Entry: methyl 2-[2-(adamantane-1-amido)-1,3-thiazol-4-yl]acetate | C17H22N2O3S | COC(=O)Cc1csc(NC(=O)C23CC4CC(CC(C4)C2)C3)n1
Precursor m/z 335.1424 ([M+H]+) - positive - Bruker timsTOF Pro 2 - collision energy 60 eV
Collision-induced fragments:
# INTENSE (over 30%)
135.1174 [C10H15+]
# MODERATE (5 to 30%)
77.0387; 79.0543 [C6H7+]; 81.0699 [C6H9+]; 91.0544; 93.0700 [C7H9+]; 107.0859 [C8H11+]
# FAINT (up to 5%)
67.0544
